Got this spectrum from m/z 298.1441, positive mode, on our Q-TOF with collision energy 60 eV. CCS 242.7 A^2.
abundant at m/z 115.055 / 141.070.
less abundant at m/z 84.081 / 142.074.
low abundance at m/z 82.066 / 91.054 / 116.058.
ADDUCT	[M+H]+
FORMULA	C18H19NO3
NAME	3-methyl-1-[2-(naphthalen-1-yl)acetyl]pyrrolidine-3-carboxylic acid
SMILES	CC1(C(=O)O)CCN(C(=O)Cc2cccc3ccccc23)C1
